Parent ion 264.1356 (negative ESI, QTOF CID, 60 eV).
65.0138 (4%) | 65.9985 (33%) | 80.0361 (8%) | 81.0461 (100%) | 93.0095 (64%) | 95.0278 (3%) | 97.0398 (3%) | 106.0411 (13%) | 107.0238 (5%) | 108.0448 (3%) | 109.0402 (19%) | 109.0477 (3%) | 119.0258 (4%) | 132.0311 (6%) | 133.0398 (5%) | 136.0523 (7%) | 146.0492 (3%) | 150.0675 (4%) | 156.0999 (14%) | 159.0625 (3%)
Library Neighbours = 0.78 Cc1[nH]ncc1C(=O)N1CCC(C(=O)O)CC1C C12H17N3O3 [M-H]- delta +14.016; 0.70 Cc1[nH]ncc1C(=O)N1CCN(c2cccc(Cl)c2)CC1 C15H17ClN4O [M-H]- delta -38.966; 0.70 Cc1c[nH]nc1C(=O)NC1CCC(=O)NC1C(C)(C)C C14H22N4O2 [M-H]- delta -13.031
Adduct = [M-H]-
Candidate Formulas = C13H19N3O3 (+0.9 ppm), C7H20N7O2P (+4.8 ppm), C12H24ClNO3 (-6.0 ppm), C13H22ClF2N (+7.5 ppm); 10 CHNOPSFCl formulas within 10 ppm
Formula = C13H19N3O3
Fragments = 156.0999 C8H14NO2-; 133.0398 C7H5N2O-; 132.0311 C7H4N2O-; 109.0402 C5H5N2O-; 107.0238 C5H3N2O-; 106.0411 C5H4N3-; 93.0095 C4HN2O-; 81.0461 C4H5N2-
Name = 3-[1-(5-methyl-1H-pyrazole-4-carbonyl)piperidin-3-yl]propanoic acid
Smiles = Cc1[nH]ncc1C(=O)N1CCCC(CCC(=O)O)C1
